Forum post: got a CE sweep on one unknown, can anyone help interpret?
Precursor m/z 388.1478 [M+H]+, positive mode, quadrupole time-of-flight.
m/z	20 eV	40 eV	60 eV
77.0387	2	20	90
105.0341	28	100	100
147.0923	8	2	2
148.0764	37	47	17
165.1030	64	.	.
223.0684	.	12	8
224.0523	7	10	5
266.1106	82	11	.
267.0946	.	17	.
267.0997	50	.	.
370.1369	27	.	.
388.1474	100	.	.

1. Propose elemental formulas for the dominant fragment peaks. 370.1369 C20H18F2N3O2+; 267.0946 C13H13F2N2O2+; 266.1106 C13H14F2N3O+; 223.0684 C11H9F2N2O+; 77.0387 C6H5+
2. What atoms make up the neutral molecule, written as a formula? C20H19F2N3O3
3. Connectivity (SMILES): O=C(NCCNC(=O)C1CCN(c2ccc(F)c(F)c2)C1=O)c1ccccc1
